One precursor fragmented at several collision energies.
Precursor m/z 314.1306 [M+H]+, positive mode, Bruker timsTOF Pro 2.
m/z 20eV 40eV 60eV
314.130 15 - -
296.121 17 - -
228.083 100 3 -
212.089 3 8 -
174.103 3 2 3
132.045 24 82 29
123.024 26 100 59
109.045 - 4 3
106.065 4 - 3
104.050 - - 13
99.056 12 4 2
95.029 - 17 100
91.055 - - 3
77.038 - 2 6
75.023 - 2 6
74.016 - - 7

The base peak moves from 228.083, C14H11FNO+, at the lowest energy to 95.029, C6H4F+, at the highest.
Fragments	296.121 C17H15FN3O+, 228.083 C14H11FNO+, 132.045 C8H6NO+, 123.024 C7H4FO+, 104.050 C7H6N+, 99.056 C4H7N2O+, 95.029 C6H4F+
Formula	C17H16FN3O2
Name	4-fluoro-N-{2-[(2-oxoimidazolidin-1-yl)methyl]phenyl}benzamide
Smiles	O=C(Nc1ccccc1CN1CCNC1=O)c1ccc(F)cc1
